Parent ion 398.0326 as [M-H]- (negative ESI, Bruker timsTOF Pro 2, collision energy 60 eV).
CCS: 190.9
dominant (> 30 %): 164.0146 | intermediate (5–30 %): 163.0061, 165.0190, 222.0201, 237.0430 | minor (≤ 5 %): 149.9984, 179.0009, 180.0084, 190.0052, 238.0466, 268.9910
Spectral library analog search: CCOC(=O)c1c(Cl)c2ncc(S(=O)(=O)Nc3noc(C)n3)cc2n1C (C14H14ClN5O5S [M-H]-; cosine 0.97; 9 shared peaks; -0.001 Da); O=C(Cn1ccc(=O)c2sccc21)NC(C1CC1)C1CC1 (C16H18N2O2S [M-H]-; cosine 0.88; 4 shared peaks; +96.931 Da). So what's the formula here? C14H14ClN5O5S. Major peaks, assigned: 237.0430 C11H10ClN2O2-. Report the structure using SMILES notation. CCOC(=O)c1c(Cl)c2ncc(S(=O)(=O)Nc3nonc3C)cc2n1C. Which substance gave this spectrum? ethyl 3-chloro-1-methyl-6-[(4-methyl-1,2,5-oxadiazol-3-yl)sulfamoyl]-1H-pyrrolo[3,2-b]pyridine-2-carboxylate.
